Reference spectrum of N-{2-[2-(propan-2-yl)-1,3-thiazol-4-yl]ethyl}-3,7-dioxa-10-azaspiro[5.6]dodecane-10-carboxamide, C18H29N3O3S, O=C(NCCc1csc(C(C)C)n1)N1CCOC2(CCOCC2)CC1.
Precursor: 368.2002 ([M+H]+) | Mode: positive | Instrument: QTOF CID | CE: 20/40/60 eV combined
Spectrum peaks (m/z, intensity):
mass/charge	abundance	assignment
74.0603	3	C3H8NO+
85.0108	3
100.0399	2	C4H6NO2+
138.0382	4	C7H8NS+
139.0459	14	C7H9NS+
154.0693	37	C8H12NS+
156.0659	2
172.1340	10	C9H18NO2+
197.0751	100	C9H13N2OS+
199.0717	6
368.2010	24	C18H30N3O3S+
CCS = 192.1
